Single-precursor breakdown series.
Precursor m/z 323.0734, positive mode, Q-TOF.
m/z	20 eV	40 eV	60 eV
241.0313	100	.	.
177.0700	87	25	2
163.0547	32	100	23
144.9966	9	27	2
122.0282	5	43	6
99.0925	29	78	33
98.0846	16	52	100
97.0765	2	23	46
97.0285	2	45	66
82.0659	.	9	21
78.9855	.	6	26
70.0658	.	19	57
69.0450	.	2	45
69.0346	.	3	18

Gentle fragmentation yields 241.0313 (C6H13N2O4S2+) as the main ion, while stronger fragmentation makes 98.0846 (C5H10N2+) the main ion.
Adduct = [M+H]+
Fragments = 241.0313 C6H13N2O4S2+, 177.0700 C6H13N2O2S+, 163.0547 C5H11N2O2S+, 144.9966 C5H5O3S+, 122.0282 C3H8NO2S+, 99.0925 C5H11N2+, 98.0846 C5H10N2+, 97.0765 C5H9N2+
Formula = C11H18N2O5S2
Smiles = Cc1ccc(S(=O)(=O)N2CCCN(S(C)(=O)=O)CC2)o1
